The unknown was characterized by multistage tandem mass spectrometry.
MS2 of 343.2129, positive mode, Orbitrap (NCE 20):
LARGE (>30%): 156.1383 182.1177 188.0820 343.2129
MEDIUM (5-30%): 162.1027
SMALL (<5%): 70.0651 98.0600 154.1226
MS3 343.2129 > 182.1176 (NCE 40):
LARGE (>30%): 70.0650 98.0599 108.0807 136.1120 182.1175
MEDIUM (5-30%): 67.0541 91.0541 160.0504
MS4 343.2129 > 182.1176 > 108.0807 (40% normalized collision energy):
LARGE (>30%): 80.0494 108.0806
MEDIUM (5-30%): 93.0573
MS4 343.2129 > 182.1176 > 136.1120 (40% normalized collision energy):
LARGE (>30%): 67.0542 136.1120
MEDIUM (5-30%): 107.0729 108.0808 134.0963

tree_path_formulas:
C19H27N4O2+ -(C9H11N3)-> C10H16NO2+ -(C3H6O2)-> C7H10N+
C19H27N4O2+ -(C9H11N3)-> C10H16NO2+ -(CH2O2)-> C9H14N+
{"adduct": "[M+H]+", "formula": "C19H26N4O2", "smiles": "c1cc(NC(=O)N2CCCC2C2CCOCC2)cc2c1cnn2CC"}
